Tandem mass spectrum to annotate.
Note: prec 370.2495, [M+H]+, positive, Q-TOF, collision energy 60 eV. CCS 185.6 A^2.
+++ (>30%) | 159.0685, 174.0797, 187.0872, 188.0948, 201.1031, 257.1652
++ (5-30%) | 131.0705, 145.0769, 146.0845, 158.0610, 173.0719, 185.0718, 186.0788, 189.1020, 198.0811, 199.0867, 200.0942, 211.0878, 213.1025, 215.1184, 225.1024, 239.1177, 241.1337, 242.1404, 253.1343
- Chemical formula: C22H31N3O2
- SMILES: c1ccc(OC)c2ncc(C)c(N3CCCC(CNC(=O)C(C)(C)C)C3)c12
